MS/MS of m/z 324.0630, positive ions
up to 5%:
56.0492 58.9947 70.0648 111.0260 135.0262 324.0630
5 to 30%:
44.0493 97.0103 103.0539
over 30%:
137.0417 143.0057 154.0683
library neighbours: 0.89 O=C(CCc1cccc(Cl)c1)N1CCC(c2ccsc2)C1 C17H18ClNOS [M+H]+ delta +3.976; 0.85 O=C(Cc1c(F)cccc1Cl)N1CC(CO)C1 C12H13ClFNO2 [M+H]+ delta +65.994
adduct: [M+H]+
candidate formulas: C19H8F3NO (-0.2 ppm), C8H13F4N3O4S (-1.8 ppm), C16H15ClFNOS (+3.2 ppm), C16H18ClNS2 (-3.7 ppm); 39 CHNOPSFCl formulas within 5 ppm
formula: C16H15ClFNOS
fragments: 154.0683 C8H12NS+, 143.0057 C7H5ClF+, 137.0417 C8H9S+, 97.0103 C5H5S+, 44.0493 C2H6N+
diagnostic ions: 70.0648 = pyrrolinium (proline/pyrrolidine immonium)
smiles: N1(C(=O)Cc2c(F)cccc2Cl)CCC(c2ccsc2)C1
instrument: Orbitrap ID-X
collision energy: NCE 45%
